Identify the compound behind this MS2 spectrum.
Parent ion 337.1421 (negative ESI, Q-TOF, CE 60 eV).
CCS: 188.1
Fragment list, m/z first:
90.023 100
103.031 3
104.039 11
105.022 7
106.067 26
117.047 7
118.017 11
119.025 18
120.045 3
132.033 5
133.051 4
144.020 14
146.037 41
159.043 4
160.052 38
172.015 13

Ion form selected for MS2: [M-H]-
Chemical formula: C17H18N6O2
Predicted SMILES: Cc1ccc(NC(=O)CN(C)C(=O)c2cnc3c(c2)nnn3C)cc1
